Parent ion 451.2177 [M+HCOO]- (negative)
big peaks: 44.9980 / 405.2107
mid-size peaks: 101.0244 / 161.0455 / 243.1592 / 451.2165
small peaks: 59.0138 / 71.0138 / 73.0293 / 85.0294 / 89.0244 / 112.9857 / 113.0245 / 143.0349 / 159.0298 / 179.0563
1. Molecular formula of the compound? C19H34O9
2. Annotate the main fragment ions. 161.0455 C6H9O5-, 101.0244 C4H5O3-, 44.9980 CHO2-
3. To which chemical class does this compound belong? Prenol lipids / Terpene glycosides
4. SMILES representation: CC(O)C=CC1(O)C(C)C(O)C(OC2OC(CO)C(O)C(O)C2O)CC1(C)C
5. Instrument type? Orbitrap ID-X
6. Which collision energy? NCE 20
